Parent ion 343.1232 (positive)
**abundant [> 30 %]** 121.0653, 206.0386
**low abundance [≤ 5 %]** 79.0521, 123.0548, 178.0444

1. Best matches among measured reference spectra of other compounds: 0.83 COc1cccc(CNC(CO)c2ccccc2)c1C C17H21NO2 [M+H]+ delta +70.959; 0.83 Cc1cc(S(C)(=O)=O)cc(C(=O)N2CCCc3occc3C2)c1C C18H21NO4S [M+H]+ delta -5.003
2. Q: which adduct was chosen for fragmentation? [M+H]+
3. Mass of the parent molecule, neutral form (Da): 342.1150
4. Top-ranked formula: C17H18N4O2S
5. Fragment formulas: 206.0386 C9H8N3OS+, 178.0444 C8H8N3S+, 121.0653 C8H9O+
6. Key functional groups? amide; methoxy; nitrile; thioether; benzene ring
7. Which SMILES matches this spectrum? n1nc(C)c(C)c(C#N)c1SCC(=O)NCc1ccc(OC)cc1
8. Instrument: Bruker timsTOF Pro 2
9. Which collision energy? 20 eV
